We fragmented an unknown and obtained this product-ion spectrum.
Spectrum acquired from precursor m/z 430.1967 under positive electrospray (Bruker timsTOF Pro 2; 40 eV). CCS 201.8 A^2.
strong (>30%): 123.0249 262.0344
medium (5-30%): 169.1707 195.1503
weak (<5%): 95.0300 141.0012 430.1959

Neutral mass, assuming [M+H]+: 430.1967 - 1.0073 = 429.1894 Da.
formula_candidates=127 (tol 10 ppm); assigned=C23H28FN3O2S; error=+1.9 ppm; rdbe=11
What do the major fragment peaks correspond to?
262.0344 C13H9FNO2S+, loss of C10H20N2
169.1707 C10H21N2+, loss of C13H8FNO2S
123.0249 C7H4FO+, loss of C16H25N3OS
The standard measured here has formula C23H28FN3O2S and structure Cc1cc(NC(=O)c2cccc(F)c2)sc1C(=O)N1CCC(C2CCN(C)CC2)C1.
